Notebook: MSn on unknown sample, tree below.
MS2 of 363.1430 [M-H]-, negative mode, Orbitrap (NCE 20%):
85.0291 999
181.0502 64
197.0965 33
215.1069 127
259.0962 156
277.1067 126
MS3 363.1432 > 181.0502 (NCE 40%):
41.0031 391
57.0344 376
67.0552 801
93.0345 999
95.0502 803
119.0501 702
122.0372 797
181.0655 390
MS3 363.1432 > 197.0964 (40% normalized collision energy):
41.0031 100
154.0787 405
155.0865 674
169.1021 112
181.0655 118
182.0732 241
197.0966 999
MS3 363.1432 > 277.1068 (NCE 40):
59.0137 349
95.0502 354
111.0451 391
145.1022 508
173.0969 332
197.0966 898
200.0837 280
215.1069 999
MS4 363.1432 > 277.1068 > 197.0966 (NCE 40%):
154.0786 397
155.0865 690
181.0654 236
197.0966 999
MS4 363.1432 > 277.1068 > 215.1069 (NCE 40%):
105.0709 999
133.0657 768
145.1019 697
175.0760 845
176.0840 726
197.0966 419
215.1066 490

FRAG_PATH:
C19H23O7- -(C5H10O6)-> C14H13O-
C19H23O7- -(C4H6O2)-> C15H17O5- -(CH4O4)-> C14H13O-
C19H23O7- -(C4H6O2)-> C15H17O5- -(CH2O3)-> C14H15O2-
{"formula": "C19H24O7", "smiles": "C=C(C)C(=O)OC1CC(C)(O)C(=O)CC(O)C(C)=CC2OC(=O)C(=C)C21"}
